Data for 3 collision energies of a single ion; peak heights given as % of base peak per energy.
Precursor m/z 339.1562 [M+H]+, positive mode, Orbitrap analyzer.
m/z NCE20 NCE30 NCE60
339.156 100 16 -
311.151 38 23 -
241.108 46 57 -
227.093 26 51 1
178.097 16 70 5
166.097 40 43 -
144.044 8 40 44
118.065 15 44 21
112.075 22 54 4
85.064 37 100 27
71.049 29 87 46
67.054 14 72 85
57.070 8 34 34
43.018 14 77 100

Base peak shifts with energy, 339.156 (C17H19N6O2+) first, then 43.018 (C2H3O+) at the top of the ramp.
1. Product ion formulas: 178.097 C9H12N3O+, 166.097 C8H12N3O+, 118.065 C8H8N+, 85.064 C5H9O+, 71.049 C4H7O+, 67.054 C5H7+, 57.070 C4H9+, 43.018 C2H3O+
2. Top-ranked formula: C17H18N6O2
3. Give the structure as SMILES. O=C(Nc1cnn(CC2CCCO2)c1)c1cn(-c2ccccc2)nn1
